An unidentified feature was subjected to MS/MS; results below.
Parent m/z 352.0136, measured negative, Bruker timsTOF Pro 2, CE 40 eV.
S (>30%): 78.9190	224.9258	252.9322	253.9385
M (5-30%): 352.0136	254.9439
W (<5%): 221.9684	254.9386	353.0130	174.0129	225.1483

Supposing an [M-H]- ion, M works out to 352.0136 + 1.0073 = 353.0209 Da.
Elemental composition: C14H16BrN3OS, +3.2 ppm, RDBE 8.
Can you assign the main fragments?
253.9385 C8H5BrN3S-, loss of C6H10O
221.9684 C8H5BrN3-, loss of C6H10OS
78.9190 Br-, loss of C14H15N3OS; bromide
Rough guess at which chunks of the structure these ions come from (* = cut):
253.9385 *Sc1nnc(-c2ccccc2Br)[nH]1
221.9684 *c1nnc(-c2ccccc2Br)[nH]1
All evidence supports C14H16BrN3OS with the connectivity Brc1ccccc1-c1nnc(SCC2CCCCO2)[nH]1.
